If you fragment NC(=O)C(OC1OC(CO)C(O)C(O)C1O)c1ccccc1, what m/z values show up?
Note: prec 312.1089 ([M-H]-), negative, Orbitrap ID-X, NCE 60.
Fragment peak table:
    41.0030;6 C2HO-
    41.9982;100 CNO-
    44.9979;11 CHO2-
    55.0186;14 C3H3O-
    59.0135;22 C2H3O2-
    71.0135;17 C3H3O2-
    73.0293;6 C3H5O2-
    85.0293;7 C4H5O2-
